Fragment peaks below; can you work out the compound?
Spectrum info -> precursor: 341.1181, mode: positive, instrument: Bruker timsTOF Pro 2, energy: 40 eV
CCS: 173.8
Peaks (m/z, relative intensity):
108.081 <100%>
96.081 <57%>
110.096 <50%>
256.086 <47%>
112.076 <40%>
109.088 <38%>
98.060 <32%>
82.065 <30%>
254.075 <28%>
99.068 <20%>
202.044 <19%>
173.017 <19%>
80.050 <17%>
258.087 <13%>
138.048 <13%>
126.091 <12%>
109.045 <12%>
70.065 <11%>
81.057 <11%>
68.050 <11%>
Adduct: [M+H]+
Formula: C15H18ClFN4O2
Groups: alcohol, tertiary amine, benzene ring, pyrrolidine, aryl fluoride, aryl chloride
Smiles: OC1(Cn2ccnn2)CCN(CCOc2ccc(F)cc2Cl)C1
